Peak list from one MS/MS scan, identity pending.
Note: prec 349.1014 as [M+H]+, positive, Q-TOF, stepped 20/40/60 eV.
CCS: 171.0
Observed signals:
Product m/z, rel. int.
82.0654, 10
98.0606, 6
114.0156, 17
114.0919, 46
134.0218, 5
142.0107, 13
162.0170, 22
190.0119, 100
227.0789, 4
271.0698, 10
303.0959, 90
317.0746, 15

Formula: C14H15F3N2O5
Smiles: C(=O)(c1ccc(C(F)(F)F)[nH]c1=O)N1CCCC1(COC)C(=O)O
